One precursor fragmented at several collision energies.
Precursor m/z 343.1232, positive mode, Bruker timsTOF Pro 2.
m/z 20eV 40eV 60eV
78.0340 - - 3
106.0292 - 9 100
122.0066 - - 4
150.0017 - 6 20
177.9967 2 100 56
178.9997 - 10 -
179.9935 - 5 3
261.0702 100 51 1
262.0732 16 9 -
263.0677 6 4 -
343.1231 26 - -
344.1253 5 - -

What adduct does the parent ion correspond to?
[M+H]+
Best-fit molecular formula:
C17H18N4O2S
2D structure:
c1(C)cnn(CC2CCCN2C(=O)c2csc(-c3ccco3)n2)c1
So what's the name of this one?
2-(furan-2-yl)-4-{2-[(4-methyl-1H-pyrazol-1-yl)methyl]pyrrolidine-1-carbonyl}-1,3-thiazole
